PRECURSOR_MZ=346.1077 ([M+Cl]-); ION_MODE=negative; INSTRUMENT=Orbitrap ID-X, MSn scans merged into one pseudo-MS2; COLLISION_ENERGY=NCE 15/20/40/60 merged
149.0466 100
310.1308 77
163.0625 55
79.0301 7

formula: C16H17N5O2
smiles: Cc1ccc(NC(=O)Cn2cnc3c(cnn3C)c2=O)cc1C
name: N-(3,4-dimethylphenyl)-2-{1-methyl-4-oxo-1H,4H,5H-pyrazolo[3,4-d]pyrimidin-5-yl}acetamide
